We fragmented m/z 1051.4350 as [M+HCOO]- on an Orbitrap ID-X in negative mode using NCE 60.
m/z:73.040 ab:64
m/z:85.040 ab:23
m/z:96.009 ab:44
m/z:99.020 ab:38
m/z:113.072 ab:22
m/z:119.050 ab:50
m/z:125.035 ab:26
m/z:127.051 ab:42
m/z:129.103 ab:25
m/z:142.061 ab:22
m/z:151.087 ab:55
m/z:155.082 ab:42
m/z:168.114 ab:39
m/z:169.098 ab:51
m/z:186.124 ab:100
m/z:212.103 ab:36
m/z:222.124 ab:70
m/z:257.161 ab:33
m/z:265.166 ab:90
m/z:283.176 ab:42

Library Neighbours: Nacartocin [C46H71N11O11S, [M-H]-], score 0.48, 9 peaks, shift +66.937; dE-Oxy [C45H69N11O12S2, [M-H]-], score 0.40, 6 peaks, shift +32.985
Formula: C43H66N12O12S2
Fragments: 222.124 C11H16N3O2-; 186.124 C8H16N3O2-; 169.098 C8H13N2O2-; 151.087 C8H11N2O-; 73.040 C2H5N2O-
Np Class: Amino acids and Peptides > Oligopeptides
Name: oxystin
Smiles: CCC(C)C1NC(=O)C(Cc2ccc(O)cc2)NC(=O)C(N)CSSCC(C(=O)N2CCCC2C(=O)NC(CC(C)C)C(=O)NCC(N)=O)NC(=O)C(CC(N)=O)NC(=O)C(CCC(N)=O)NC1=O
